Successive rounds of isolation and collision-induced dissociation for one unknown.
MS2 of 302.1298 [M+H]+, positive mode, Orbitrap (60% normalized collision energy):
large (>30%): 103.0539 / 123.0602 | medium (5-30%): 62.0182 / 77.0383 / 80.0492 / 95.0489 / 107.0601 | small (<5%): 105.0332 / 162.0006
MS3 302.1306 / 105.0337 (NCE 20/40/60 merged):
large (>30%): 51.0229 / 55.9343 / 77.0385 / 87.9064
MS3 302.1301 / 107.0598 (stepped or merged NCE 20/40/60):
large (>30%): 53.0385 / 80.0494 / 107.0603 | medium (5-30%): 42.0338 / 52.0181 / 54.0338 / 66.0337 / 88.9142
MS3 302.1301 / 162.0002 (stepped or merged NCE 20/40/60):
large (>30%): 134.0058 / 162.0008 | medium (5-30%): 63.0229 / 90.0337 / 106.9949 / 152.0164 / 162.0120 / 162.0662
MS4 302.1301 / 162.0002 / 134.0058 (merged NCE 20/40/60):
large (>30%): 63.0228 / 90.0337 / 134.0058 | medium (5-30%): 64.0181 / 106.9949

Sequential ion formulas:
C16H17FN3O2+, minus C10H10FNO2 gives C6H7N2+
Question: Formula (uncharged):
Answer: C16H16FN3O2
Question: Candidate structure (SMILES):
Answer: c1cc(CCNC(=O)c2cc3c(nn2)CCOC3)ccc1F
